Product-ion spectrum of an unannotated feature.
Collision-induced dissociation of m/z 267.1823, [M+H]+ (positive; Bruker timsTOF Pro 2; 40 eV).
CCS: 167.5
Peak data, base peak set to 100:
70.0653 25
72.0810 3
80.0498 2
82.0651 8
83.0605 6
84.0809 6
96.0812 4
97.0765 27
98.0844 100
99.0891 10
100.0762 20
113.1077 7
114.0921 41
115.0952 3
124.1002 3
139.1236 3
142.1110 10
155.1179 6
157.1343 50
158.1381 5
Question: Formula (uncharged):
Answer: C13H22N4O2
Question: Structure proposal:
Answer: CC(O)CN1CCN(Cc2noc(C3CC3)n2)CC1
